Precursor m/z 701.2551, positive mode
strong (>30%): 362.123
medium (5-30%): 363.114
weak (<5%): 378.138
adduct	[2M+Na]+
formula	C17H17N5O3
instrument	Bruker timsTOF Pro 2
collision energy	40 eV
ccs	251.0
